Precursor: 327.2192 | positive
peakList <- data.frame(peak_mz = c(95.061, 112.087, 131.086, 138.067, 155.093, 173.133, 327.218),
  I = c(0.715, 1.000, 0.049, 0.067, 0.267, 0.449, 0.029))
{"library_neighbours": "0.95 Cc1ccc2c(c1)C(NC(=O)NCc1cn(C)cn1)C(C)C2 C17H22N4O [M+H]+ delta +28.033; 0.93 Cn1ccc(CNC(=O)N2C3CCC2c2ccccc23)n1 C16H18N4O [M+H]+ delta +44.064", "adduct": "[M+H]+", "formula": "C19H26N4O", "fragments": "173.133 C13H17+; 112.087 C5H10N3+; 95.061 C5H7N2+", "groups": "urea, benzene ring, imidazole", "smiles": "O=C(NCc1cn(C)cn1)NC1CCCc2ccc(C(C)C)cc21", "instrument": "Bruker timsTOF Pro 2", "collision_energy": "20 eV", "ccs": "185.9"}
